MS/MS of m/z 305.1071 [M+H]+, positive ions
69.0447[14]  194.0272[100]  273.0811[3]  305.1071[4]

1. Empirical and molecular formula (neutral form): C14H16N4O2S
2. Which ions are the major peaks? 273.0811 C13H13N4OS+, 194.0272 C9H8NO2S+, 69.0447 C3H5N2+
3. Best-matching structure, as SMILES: COC(=O)c1cc2cc(CNCCn3ccnc3)sc2[nH]1
4. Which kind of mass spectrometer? Orbitrap ID-X
5. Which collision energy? NCE 20
